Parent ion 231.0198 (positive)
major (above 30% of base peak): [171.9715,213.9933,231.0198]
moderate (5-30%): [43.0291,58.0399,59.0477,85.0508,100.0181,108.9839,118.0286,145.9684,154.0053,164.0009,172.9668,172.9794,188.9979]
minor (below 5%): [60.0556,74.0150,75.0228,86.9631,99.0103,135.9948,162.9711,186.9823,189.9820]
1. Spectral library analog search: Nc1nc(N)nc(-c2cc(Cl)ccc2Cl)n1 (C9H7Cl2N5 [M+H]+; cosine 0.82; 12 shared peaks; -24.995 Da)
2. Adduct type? [M+H]+
3. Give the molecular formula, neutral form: C8H8Cl2N4
4. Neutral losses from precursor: H3N (ammonia) to 213.9933
5. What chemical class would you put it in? Benzenoids > Benzene and substituted derivatives > Halobenzenes
6. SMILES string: NC(N)=NN=Cc1c(Cl)cccc1Cl
7. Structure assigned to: guanabenz
8. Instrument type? Orbitrap ID-X, MSn scans merged into one pseudo-MS2
9. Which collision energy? stepped or merged NCE 20/30/40/60
